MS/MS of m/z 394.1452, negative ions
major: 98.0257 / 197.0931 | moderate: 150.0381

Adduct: [M+HCOO]-
Neutral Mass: 349.1460
Candidate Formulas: C17H23N3O3S (+2.8 ppm), C14H22ClF2N5O (-3.1 ppm), C11H24N7O2PS (+5.8 ppm), C10H20FN9O2S (+7.2 ppm); 60 CHNOPSFCl formulas within 10 ppm
Formula: C17H23N3O3S
Groups: amide; thioether; benzene ring
Smiles: CCNC(=O)C(C)NC(=O)CCC(=O)N1CCSc2ccccc21
Instrument: Bruker timsTOF Pro 2
Collision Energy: 20/40/60 eV combined
Ccs: 193.3
